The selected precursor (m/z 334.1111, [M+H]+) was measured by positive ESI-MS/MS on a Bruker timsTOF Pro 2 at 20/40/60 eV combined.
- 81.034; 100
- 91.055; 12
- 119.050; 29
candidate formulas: C9H21ClFN5O3S (+0.2 ppm), C17H19NO4S (+1.0 ppm), C11H25Cl2N3O2S (-1.9 ppm), C14H21Cl2N3O2 (+8.2 ppm), C12H17F2N5O2S (-9.8 ppm); 66 CHNOPSFCl formulas within 10 ppm
formula: C17H19NO4S
precursor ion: C17H20NO4S+
fragments: 119.050 C8H7O+; 91.055 C7H7+; 81.034 C5H5O+
smiles: Cc1ccccc1C(=O)N(Cc1ccco1)C1CCS(=O)(=O)C1
